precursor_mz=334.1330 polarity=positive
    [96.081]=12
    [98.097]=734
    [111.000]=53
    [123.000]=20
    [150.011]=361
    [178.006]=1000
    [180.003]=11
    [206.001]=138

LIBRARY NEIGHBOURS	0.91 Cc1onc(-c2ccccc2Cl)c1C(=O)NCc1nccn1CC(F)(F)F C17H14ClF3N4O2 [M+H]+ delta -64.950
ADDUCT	[M+H]+
FORMULA	C17H20ClN3O2
SMILES	CNCC1CCN(C(=O)c2conc2-c2ccc(Cl)cc2)CC1
INSTRUMENT	Bruker timsTOF Pro 2
COLLISION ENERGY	40 eV
